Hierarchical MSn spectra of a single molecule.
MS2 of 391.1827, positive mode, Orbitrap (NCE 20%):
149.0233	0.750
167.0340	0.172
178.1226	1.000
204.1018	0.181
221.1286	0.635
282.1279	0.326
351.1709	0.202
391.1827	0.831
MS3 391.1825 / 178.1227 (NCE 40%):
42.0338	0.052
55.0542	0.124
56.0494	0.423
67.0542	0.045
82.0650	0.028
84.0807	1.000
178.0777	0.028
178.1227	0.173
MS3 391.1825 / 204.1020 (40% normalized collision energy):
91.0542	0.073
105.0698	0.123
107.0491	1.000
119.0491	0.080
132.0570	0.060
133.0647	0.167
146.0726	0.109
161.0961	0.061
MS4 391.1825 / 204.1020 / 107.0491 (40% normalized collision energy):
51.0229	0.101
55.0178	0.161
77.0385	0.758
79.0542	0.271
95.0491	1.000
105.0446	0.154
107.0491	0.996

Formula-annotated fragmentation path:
C21H25F2N2O3+, minus C10H9F2NO2 gives C11H16NO+
C21H25F2N2O3+, minus C9H11F2NO gives C12H14NO2+, minus C5H7NO gives C7H7O+
{"adduct": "[M+H]+", "formula": "C21H24F2N2O3", "smiles": "CC(NC(=O)N1CCC(c2ccc(O)cc2)CC1)c1cccc(OC(F)F)c1"}
